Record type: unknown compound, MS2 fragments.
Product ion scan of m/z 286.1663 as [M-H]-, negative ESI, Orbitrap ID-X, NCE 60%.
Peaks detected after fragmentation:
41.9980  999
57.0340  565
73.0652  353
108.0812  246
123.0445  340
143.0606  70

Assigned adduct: [M-H]-. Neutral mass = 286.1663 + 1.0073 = 287.1736 Da.
5 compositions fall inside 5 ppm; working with C14H25NO5 (+1.1 ppm; RDBE 3).
Going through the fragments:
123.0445 C7H7O2-, loss of C7H17NO3
108.0812 C7H10N-, loss of C7H14O5
73.0652 C4H9O-, loss of C10H15NO4
57.0340 C3H5O-, loss of C11H19NO4
41.9980 CNO-, loss of C13H24O4; cyanate
Substructures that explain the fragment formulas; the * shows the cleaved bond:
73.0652 *OC(C)(C)C
Answer: C14H25NO5, COC(C(C)C(=O)O)C1CCCN1C(=O)OC(C)(C)C
